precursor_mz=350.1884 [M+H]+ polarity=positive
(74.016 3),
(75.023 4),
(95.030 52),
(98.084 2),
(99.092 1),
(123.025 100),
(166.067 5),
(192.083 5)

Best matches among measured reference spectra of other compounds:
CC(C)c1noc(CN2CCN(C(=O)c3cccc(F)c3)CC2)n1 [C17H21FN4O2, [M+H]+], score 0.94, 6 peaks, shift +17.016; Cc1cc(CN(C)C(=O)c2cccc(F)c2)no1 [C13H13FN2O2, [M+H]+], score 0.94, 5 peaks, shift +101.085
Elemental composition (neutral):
C18H24FN3O3
Molecular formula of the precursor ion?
C18H25FN3O3+
Product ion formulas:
192.083 C11H11FNO+; 166.067 C9H9FNO+; 123.025 C7H4FO+; 95.030 C6H4F+; 75.023 C6H3+
Give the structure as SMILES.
O=C(CN1CCN(C(=O)c2cccc(F)c2)CC1)NCC1CCCO1
Name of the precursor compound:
2-[4-(3-fluorobenzoyl)piperazin-1-yl]-N-[(oxolan-2-yl)methyl]acetamide
Instrument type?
Bruker timsTOF Pro 2
Which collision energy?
60 eV
CCS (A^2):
194.4
